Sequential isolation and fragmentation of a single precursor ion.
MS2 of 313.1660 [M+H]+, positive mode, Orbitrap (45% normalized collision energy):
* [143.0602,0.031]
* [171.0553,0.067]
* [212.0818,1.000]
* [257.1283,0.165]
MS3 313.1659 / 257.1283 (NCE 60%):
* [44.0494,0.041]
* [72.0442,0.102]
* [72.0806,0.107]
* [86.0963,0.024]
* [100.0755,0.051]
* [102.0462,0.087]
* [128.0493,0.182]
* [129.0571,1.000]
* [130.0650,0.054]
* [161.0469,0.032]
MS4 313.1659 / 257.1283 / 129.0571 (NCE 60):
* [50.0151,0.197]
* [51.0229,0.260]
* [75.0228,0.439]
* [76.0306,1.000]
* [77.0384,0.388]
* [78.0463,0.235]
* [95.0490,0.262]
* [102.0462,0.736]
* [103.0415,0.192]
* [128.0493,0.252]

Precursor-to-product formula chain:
C17H21N4O2+, minus C2H4N2 gives C15H17N2O2+, minus C6H10NO2 gives C9H7N+
{"formula": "C17H20N4O2", "smiles": "CCN(CC)C(=O)Cn1ccc2ccc(-c3nnc(C)o3)cc21"}
